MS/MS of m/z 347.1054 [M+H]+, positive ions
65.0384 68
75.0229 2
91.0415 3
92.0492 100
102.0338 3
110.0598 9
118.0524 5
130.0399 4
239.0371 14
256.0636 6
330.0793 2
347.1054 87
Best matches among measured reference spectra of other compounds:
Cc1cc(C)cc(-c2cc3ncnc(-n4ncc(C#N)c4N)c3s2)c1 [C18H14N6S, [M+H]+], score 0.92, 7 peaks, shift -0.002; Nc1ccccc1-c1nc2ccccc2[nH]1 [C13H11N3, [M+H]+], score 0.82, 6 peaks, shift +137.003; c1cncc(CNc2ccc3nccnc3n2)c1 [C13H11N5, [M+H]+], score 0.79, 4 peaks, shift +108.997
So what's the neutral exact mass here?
346.0985
MolecularFormula:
C20H15ClN4
Elemental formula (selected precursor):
C20H16ClN4+
Give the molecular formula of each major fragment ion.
256.0636 C14H11ClN3+, 239.0371 C14H8ClN2+, 92.0492 C6H6N+
Resolved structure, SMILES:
Clc1ccc(-c2nc(NCc3cccnc3)c3ccccc3n2)cc1
Instrument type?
Orbitrap ID-X, MSn scans merged into one pseudo-MS2
CE:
stepped or merged NCE 20/40/60
